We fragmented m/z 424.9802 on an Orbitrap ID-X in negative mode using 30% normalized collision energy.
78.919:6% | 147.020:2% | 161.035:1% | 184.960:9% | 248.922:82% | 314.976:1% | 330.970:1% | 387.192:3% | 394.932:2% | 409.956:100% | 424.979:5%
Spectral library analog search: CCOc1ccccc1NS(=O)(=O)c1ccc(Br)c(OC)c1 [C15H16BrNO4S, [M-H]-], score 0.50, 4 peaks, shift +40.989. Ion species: [M-H]-. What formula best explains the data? C16H15BrN2O5S. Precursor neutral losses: CH3 (a methyl radical) to 409.956. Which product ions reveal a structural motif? 78.919 = bromide. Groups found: methoxy, aniline nitrogen, sulfonamide, benzene ring, aryl bromide. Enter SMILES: COc1cc2onc(C)c2cc1NS(=O)(=O)c1cc(Br)ccc1OC.
